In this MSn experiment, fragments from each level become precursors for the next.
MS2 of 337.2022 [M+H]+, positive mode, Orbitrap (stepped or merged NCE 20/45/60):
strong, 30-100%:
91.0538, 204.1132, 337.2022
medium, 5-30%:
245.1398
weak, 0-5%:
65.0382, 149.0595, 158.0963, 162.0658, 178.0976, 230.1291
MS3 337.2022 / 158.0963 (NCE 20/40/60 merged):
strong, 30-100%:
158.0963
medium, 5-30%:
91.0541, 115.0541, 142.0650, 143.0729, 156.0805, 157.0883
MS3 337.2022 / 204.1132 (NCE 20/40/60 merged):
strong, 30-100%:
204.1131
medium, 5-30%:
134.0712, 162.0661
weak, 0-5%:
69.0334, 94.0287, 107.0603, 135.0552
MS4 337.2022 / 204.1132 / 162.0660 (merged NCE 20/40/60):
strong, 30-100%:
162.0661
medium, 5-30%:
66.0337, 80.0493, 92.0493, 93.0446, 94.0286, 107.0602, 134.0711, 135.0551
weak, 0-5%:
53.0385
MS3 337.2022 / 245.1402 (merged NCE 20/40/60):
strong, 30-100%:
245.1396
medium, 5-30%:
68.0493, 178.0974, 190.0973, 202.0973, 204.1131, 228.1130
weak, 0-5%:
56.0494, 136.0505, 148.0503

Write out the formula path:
C20H25N4O+, minus C9H13N3O gives C11H12N+
C20H25N4O+, minus C9H11N gives C11H14N3O+, minus C3H6 gives C8H8N3O+
C20H25N4O+, minus C7H8 gives C13H17N4O+
Question: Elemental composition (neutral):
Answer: C20H24N4O
Question: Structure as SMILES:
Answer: CC1CC(=O)c2cnc(N3CCN(Cc4ccccc4)CC3)nc2C1
